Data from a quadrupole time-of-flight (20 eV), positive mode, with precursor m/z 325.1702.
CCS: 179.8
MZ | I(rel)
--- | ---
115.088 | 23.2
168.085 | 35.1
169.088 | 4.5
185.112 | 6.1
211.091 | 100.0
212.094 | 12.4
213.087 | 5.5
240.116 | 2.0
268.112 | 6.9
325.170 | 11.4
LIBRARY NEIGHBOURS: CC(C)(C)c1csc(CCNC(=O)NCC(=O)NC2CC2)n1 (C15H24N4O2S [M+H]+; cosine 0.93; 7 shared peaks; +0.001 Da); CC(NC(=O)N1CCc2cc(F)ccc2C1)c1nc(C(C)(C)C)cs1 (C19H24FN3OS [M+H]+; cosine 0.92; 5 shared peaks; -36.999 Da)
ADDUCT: [M+H]+
CANDIDATE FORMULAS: C15H21F5N2 (+1.3 ppm), C13H18F2N8 (+2.1 ppm), C15H24N4O2S (+2.9 ppm), C18H26FO2P (-7.8 ppm); 32 CHNOPSFCl formulas within 10 ppm
FORMULA: C15H24N4O2S
PRECURSOR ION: C15H25N4O2S+
RDBE: 6
NAME: 2-({[1-(4-tert-butyl-1,3-thiazol-2-yl)ethyl]carbamoyl}amino)-N-cyclopropylacetamide
SMILES: CC(NC(=O)NCC(=O)NC1CC1)c1nc(C(C)(C)C)cs1
